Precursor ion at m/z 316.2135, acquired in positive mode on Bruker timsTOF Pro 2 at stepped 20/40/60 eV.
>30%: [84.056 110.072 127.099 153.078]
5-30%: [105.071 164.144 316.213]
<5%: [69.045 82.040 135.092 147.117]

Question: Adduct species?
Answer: [M+H]+
Question: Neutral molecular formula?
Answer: C17H25N5O
Question: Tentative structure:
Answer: C(NC(=O)NC(C)c1nncn1C)C(C)(C)c1ccccc1C
